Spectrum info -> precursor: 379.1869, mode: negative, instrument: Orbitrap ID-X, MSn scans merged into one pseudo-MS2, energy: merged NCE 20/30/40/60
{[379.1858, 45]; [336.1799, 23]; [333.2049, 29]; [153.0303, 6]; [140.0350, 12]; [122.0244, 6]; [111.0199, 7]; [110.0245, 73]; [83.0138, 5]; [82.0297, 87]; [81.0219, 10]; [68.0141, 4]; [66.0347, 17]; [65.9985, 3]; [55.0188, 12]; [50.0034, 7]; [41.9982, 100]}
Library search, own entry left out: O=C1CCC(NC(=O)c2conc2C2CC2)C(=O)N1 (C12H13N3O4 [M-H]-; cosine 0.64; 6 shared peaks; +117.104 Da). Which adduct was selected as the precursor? [M-H]-. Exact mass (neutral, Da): 380.1947. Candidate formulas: C17H30F2N2O3S (-0.9 ppm), C19H28N2O6 (-1.5 ppm), C10H27F3N8O2S (+3.2 ppm), C20H32N2OS2 (-3.8 ppm); 29 CHNOPSFCl formulas within 5 ppm. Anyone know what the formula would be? C19H28N2O6. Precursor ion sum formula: C19H27N2O6-. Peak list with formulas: 336.1799 C18H26NO5-; 110.0245 C5H4NO2-; 41.9982 CNO-. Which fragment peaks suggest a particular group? 41.9982 = cyanate. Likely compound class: Pyrimidine nucleosides. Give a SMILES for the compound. CC(C)=CCCC(C)=CCOCC1OC(n2ccc(=O)[nH]c2=O)C(O)C1O. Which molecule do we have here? Simamycin.
